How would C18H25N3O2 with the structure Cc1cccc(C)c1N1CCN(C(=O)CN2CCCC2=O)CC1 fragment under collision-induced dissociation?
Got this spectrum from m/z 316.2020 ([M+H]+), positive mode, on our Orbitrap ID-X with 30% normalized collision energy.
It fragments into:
(316.2028 26); (191.1543 315); (126.0546 653); (98.0597 999); (70.0648 20)
